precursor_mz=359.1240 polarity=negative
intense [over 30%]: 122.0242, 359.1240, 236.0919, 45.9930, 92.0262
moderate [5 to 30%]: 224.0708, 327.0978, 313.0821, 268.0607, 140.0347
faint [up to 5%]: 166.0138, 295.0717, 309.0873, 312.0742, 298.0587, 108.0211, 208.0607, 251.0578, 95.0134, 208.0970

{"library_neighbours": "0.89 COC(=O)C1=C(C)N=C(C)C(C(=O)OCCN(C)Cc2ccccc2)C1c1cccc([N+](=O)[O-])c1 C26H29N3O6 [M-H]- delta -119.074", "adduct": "[M-H]-", "neutral_mass": "360.1321", "formula": "C18H20N2O6", "name": "nitrendipine", "smiles": "CCOC(=O)C1=C(C)NC(C)=C(C(=O)OC)C1c1cccc([N+](=O)[O-])c1", "instrument": "Orbitrap ID-X", "collision_energy": "NCE 20"}
